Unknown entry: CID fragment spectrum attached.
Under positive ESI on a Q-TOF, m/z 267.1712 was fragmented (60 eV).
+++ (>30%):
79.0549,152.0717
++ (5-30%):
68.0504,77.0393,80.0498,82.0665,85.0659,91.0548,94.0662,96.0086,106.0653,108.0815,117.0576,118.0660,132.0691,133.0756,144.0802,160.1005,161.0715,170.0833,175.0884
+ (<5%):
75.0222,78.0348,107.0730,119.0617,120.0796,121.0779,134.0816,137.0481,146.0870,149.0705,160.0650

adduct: [M+H]+
formula: C14H22N2O3
smiles: COC1CC(N(C)C(=O)c2cc(C(C)(C)C)on2)C1
